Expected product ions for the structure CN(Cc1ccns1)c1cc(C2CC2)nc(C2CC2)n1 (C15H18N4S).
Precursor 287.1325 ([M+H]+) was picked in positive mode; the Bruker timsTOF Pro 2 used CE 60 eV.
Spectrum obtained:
tall (over 30%): 80.0504 98.0066 [C4H4NS+] 118.0663 133.0779 145.0767 [C9H9N2+] 159.0920 [C10H11N2+] 174.1032 [C10H12N3+] 188.1190 [C11H14N3+]
medium (5 to 30%): 92.0501 94.0660 106.0659 117.0583 [C8H7N+] 119.0644 121.0769 [C7H9N2+] 131.0614 [C8H7N2+]
